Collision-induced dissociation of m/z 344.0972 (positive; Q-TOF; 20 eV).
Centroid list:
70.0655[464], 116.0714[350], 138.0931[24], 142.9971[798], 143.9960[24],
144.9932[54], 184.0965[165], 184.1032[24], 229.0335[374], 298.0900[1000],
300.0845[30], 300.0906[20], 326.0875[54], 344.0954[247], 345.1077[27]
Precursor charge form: [M+H]+. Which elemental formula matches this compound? C15H18FNO5S. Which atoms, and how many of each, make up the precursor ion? C15H19FNO5S+. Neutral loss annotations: H2O (water) to 326.0875; CH2O2 (formic acid (or H2O + CO)) to 298.0900. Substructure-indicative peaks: 70.0655 = pyrrolinium (proline/pyrrolidine immonium). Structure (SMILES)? CC(CC(=O)N1CCCC1C(=O)O)S(=O)(=O)c1ccc(F)cc1. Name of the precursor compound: (2R)-1-[3-(4-fluorobenzenesulfonyl)butanoyl]pyrrolidine-2-carboxylic acid.
